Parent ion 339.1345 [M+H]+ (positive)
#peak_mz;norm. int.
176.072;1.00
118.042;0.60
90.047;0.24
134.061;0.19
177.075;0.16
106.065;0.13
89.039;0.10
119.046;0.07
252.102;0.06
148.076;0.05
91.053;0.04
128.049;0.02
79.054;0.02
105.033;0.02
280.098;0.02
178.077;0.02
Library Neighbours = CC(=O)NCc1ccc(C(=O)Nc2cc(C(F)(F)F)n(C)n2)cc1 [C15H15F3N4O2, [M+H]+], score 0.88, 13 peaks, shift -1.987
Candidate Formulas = C10H20FN6O4P (+1.3 ppm), C19H18N2O4 (+1.7 ppm), C11H19F5N2O4 (+2.1 ppm), C19H19ClN4 (-7.7 ppm), C8H19F4N6O2P (+8.6 ppm); 68 CHNOPSFCl formulas within 10 ppm
Formula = C19H18N2O4
Precursor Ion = C19H19N2O4+
Fragments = 176.072 C10H10NO2+, 134.061 C8H8NO+, 118.042 C8H6O+, 106.065 C7H8N+, 90.047 C7H6+
Smiles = CC(=O)NCc1ccc(C(=O)N2CCc3cc(C(=O)O)ccc32)cc1
Instrument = Bruker timsTOF Pro 2
Collision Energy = 40 eV
Ccs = 186.6
